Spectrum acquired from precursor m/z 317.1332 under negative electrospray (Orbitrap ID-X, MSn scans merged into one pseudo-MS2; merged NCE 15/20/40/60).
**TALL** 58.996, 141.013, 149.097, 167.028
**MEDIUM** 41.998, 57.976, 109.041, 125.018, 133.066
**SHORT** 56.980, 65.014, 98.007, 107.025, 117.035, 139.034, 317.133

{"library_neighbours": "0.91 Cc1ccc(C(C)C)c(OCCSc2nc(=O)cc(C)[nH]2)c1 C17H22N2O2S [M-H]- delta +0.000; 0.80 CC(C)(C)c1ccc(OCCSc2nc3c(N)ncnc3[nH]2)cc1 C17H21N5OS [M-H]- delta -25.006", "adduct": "[M-H]-", "candidate_formulas": "C8H24FN6O2PS (+0.5 ppm), C17H19F5 (-0.7 ppm), C17H22N2O2S (+0.9 ppm), C15H27O3PS (-4.3 ppm); 25 CHNOPSFCl formulas within 5 ppm", "formula": "C17H22N2O2S", "fragments": "167.028 C7H7N2OS-; 149.097 C10H13O-; 58.996 C2H3S-", "diagnostic_ions": "41.998 = cyanate", "smiles": "c1(SCCOc2ccc(C(C)(C)C)cc2)nc(=O)cc(C)[nH]1"}
